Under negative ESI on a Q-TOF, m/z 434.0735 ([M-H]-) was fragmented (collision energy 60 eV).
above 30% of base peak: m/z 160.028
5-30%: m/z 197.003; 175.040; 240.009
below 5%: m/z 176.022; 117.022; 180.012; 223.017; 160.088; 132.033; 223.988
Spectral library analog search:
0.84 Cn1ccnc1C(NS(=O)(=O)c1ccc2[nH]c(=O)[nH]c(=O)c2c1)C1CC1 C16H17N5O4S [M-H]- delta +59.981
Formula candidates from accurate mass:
C18H15F2N5O4S (-1.2 ppm), C18H24ClFNO4PS (-6.5 ppm), C12H21F3N5O3PS2 (+7.4 ppm); 277 CHNOPSFCl formulas within 10 ppm
Which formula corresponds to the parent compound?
C18H15F2N5O4S
Identify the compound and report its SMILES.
CC(NS(=O)(=O)c1ccc2[nH]c(=O)[nH]c(=O)c2c1)c1nc2ccccc2n1C(F)F
